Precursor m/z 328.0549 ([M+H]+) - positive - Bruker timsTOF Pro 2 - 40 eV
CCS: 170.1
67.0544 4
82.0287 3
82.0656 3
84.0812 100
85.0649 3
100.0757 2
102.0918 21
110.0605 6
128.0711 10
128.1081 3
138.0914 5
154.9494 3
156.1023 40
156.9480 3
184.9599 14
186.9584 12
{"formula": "C14H18BrNO3", "smiles": "O=C(CCOc1cccc(Br)c1)N1CCCC(O)C1"}
